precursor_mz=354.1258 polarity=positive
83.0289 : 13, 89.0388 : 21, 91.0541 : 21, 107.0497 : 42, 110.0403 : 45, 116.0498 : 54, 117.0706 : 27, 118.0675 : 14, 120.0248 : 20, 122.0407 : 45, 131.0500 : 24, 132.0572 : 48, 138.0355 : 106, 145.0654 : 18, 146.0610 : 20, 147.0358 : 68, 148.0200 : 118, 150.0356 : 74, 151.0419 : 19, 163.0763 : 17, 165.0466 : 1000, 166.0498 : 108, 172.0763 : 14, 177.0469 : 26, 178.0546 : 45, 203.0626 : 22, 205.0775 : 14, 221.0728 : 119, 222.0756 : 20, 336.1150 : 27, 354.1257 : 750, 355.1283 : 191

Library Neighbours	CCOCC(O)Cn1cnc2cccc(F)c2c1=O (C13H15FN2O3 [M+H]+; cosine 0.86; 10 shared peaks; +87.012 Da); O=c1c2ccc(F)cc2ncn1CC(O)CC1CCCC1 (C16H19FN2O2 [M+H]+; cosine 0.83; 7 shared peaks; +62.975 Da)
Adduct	[M+H]+
Candidate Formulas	C10H18F2N7O3P (+2.4 ppm), C18H21ClFNO3 (-2.5 ppm), C19H16FN3O3 (+2.7 ppm), C10H22ClF2N3O6 (+5.7 ppm), C12H13F2N9O2 (+7.1 ppm); 83 CHNOPSFCl formulas within 10 ppm
Formula	C19H16FN3O3
Fragments	221.0728 C11H10FN2O2+; 178.0546 C9H7FN2O+; 165.0466 C8H6FN2O+; 148.0200 C8H3FNO+; 147.0358 C8H4FN2+; 116.0498 C8H6N+
Diagnostic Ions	91.0541 = benzyl/tropylium
Rdbe	13
Smiles	N#CCc1ccc(OCC(O)Cn2cnc3cc(F)ccc3c2=O)cc1
Instrument	Bruker timsTOF Pro 2
Collision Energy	20/40/60 eV combined
Ccs	172.8
